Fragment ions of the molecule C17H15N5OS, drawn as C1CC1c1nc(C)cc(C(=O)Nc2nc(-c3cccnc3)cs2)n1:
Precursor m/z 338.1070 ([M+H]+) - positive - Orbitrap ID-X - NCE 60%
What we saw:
strong (>30%): 204.0226
medium (5-30%): 135.0913 133.0756 68.0490
weak (<5%): 189.0480 176.0279 163.0321 136.0213
